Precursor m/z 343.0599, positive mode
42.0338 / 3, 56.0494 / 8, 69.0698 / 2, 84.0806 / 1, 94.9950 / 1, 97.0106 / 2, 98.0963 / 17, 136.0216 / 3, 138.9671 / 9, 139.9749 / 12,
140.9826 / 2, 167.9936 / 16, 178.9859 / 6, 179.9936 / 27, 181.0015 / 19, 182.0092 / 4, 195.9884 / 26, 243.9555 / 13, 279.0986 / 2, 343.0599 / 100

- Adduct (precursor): [M+H]+
- Elemental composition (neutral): C14H18N2O2S3
- Any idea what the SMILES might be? Cc1nc(-c2ccc(S(=O)(=O)N3CCC(C)CC3)s2)cs1
- Instrument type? Orbitrap ID-X
- Energy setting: stepped or merged NCE 20/45/60
